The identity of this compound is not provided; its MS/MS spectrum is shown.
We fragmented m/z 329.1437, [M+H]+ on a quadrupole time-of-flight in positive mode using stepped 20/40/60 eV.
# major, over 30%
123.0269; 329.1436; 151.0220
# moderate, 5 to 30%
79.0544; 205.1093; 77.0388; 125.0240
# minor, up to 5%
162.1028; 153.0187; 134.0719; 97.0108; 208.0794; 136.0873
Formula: C17H20N4OS
Smiles: O=C(c1sccc1C1CC1)N1CCCN(c2cccnn2)CC1
